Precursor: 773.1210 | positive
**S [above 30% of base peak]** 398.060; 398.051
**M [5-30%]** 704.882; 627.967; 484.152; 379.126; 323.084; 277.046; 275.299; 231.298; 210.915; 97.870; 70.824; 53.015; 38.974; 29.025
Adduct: [2M+Na]+
Formula: C18H12F3N3OS
Groups: nitrile, benzene ring, pyridine, thiazole, trifluoromethyl
Smiles: Cc1ccn(Cc2csc(-c3ccc(C(F)(F)F)cc3)n2)c(=O)c1C#N
Name: 4-methyl-2-oxo-1-({2-[4-(trifluoromethyl)phenyl]-1,3-thiazol-4-yl}methyl)-1,2-dihydropyridine-3-carbonitrile
Instrument: Bruker timsTOF Pro 2
Collision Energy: 60 eV
Ccs: 242.1
